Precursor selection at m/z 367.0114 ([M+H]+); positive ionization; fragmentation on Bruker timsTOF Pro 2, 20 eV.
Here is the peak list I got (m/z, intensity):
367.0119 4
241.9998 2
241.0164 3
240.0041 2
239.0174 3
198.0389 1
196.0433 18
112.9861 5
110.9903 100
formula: C15H15BrN2O2S
fragments: 196.0433 C9H10NO2S+; 110.9903 C5H3OS+
groups: amide; benzene ring; thiophene; aryl bromide
smiles: O=C(CCCNC(=O)c1ccsc1)Nc1ccc(Br)cc1
name: N-(4-bromophenyl)-4-[(thiophen-3-yl)formamido]butanamide
